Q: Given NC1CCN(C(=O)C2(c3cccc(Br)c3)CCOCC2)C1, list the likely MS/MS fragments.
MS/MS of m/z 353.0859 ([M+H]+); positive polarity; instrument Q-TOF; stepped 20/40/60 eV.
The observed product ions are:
**S [30-100%]** 130.079 [C10H10+] 168.965 [C7H6Br+] 239.007 [C11H12BrO+] 353.086 [C16H22BrN2O2+]
**M [5-30%]** 104.063 115.055 116.063 129.071 [C10H9+] 142.079 [C11H10+] 180.966 [C8H6Br+] 182.981 [C8H8Br+] 194.981 [C9H8Br+] 208.997 [C10H10Br+] 220.997 [C11H10Br+]
**W [0-5%]** 102.047 128.063 132.094 [C10H12+] 141.071 [C11H9+] 145.066
